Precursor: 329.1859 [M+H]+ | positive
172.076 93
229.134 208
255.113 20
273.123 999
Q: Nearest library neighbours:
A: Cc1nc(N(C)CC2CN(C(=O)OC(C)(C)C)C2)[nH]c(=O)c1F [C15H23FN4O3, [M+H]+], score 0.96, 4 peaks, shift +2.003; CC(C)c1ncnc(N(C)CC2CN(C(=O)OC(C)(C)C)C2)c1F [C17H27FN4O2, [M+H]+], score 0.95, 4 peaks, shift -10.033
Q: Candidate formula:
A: C19H24N2O3
Q: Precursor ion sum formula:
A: C19H25N2O3+
Q: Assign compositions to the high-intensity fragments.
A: 273.123 C15H17N2O3+, 229.134 C14H17N2O+, 172.076 C11H10NO+
Q: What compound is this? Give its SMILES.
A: CC(C)(C)OC(=O)NCCCOc1ccc(-c2ccccn2)cc1
Q: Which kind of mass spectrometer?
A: Orbitrap ID-X
Q: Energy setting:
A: NCE 20%
